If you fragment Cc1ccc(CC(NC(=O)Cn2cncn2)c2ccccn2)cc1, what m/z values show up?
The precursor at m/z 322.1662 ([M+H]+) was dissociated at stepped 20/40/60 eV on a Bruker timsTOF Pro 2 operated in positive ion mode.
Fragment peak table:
strong (>30%): 180.0815 [C13H10N+] 181.0889 [C13H11N+] 196.1129 [C14H14N+] 322.1666 [C18H20N5O+]
medium (5-30%): 78.0339 [C5H4N+] 119.0608 [C7H7N2+] 148.0639 194.0969 [C14H12N+] 253.1341 [C16H17N2O+]
weak (<5%): 91.0540 [C7H7+] 105.0702 [C8H9+] 107.0603 [C6H7N2+] 110.0353 [C4H4N3O+] 131.0619 [C8H7N2+] 167.0733 213.1389 [C14H17N2+]
Ion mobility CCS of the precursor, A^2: 170.5
